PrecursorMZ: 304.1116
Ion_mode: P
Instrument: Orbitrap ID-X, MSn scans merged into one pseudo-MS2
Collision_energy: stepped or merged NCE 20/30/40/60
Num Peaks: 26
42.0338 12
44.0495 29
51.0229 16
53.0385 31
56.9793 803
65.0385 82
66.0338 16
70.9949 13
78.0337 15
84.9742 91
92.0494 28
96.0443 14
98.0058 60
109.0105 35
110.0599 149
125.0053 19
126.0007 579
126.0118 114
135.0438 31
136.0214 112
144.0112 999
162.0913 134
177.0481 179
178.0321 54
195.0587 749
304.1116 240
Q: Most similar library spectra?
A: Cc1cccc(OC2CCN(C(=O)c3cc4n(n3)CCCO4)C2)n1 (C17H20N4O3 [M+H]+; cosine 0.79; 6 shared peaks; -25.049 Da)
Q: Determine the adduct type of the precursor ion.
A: [M+H]+
Q: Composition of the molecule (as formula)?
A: C15H17N3O2S
Q: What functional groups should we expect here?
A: amide; pyridine; pyrrolidine; thiazole
Q: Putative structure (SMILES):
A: c1nc(OC2CCN(C(=O)c3csc(C)n3)C2)ccc1C
